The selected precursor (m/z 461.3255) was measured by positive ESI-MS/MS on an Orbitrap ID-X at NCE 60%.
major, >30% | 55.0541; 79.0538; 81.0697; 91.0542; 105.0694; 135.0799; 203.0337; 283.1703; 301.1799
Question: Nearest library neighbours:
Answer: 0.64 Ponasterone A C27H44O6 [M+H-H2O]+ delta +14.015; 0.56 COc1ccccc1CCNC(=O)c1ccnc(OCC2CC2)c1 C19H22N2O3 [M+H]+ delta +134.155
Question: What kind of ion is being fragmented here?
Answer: [M+H-H2O]+
Question: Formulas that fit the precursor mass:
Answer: C22H47FN6S2 (0.0 ppm), C28H46O6 (-1.4 ppm), C29H50OS2 (-3.2 ppm), C19H40F2N10O2 (-3.3 ppm); 27 CHNOPSFCl formulas within 5 ppm
Question: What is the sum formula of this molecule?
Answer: C28H46O6
Question: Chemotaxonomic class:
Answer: Lipids and lipid-like molecules > Steroids and steroid derivatives > Bile acids, alcohols and derivatives
Question: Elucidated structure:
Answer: CC(C)C(C)CC(O)C(C)(O)C1CCC2(O)C3=CC(=O)C4CC(O)C(O)CC4(C)C3CCC12C
